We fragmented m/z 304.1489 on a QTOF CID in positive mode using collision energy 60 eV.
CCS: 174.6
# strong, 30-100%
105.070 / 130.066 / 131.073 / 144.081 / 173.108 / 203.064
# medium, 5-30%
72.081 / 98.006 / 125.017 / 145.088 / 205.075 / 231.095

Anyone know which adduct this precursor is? [M+H]+
Monoisotopic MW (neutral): 303.1405
Formulas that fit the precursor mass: C14H26NO2PS (-1.9 ppm), C16H21N3OS (+3.6 ppm), C13H25N3OS2 (-7.5 ppm), C10H24Cl2FN5 (+7.7 ppm); 29 CHNOPSFCl formulas within 10 ppm
Q: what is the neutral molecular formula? C16H21N3OS
Any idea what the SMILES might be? Cc1cc(C)cc(-n2ccnc2SC(C)C(=O)N(C)C)c1
